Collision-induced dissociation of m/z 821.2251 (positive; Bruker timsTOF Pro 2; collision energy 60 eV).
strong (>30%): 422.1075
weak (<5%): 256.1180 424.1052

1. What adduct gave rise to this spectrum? [2M+Na]+
2. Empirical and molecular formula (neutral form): C16H19F2N5O3S
3. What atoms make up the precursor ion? C32H38F4N10NaO6S2+
